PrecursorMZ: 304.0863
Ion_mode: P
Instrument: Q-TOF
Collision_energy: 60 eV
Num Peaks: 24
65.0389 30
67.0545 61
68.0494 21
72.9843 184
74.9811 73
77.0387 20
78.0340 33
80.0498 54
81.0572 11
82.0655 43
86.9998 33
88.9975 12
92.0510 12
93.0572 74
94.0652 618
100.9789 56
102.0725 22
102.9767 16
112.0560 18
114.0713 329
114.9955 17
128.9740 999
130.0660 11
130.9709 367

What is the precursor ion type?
[M+H]+
Formula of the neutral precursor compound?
C12H15ClFN3O3
Compound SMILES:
NC(=O)CN1CC(F)CC1CNC(=O)c1ccc(Cl)o1
Structure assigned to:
N-{[(2S,4S)-1-(carbamoylmethyl)-4-fluoropyrrolidin-2-yl]methyl}-5-chlorofuran-2-carboxamide
